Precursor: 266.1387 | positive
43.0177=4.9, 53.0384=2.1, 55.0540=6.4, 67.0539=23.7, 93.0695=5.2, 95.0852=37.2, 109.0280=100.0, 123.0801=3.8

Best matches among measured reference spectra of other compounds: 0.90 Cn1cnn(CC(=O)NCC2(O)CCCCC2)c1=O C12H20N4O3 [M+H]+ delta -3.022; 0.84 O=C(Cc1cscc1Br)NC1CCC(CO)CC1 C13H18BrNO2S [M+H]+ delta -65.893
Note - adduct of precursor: [M+H]+
Formulas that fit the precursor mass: C14H19NO4 (+0.1 ppm), C12H21F2NOS (+0.9 ppm), C7H19N7O2S (-2.5 ppm), C11H20FNO5 (-4.3 ppm), C7H16F5N5 (-4.4 ppm); 8 CHNOPSFCl formulas within 5 ppm
Predicted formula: C14H19NO4
Assign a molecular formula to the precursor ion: C14H20NO4+
Which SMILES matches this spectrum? C1CCCC(NC(=O)c2ccoc2C)C(C(=O)O)C1
Instrument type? Orbitrap ID-X
Collision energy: 60% (normalized)
